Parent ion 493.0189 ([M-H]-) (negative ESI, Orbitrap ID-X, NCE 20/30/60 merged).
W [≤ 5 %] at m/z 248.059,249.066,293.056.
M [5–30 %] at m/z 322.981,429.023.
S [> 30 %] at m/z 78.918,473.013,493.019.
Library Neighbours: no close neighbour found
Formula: C24H16BrFN2O4
Neutral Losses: FH (hydrogen fluoride) to 473.013
Smiles: O=C(O)Cc1ccc2oc(-c3ccc(NC(=O)C=Cc4ccc(Br)cc4)c(F)c3)nc2c1
